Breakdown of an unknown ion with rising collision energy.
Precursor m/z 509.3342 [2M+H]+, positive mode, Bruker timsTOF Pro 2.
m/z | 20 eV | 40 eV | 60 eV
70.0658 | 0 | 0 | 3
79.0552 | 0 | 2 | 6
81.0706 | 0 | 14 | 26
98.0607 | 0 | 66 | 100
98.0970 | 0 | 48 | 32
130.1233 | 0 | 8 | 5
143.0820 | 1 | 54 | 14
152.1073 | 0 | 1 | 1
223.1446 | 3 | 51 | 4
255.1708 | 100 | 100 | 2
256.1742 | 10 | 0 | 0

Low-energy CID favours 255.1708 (C13H23N2O3+), whereas high-energy CID favours 98.0607 (C5H8NO+).
Formula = C13H22N2O3
Smiles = COCC1(CNC(=O)C2CCCC(=O)N2)CCC1
Name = (2R)-N-{[1-(methoxymethyl)cyclobutyl]methyl}-6-oxopiperidine-2-carboxamide
